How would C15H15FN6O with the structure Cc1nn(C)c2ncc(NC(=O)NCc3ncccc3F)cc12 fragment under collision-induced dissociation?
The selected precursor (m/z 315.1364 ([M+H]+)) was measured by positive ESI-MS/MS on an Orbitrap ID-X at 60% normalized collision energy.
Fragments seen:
128.051:100 189.077:30 127.067:12 137.035:10 148.051:9 110.040:9 98.040:7 83.029:5
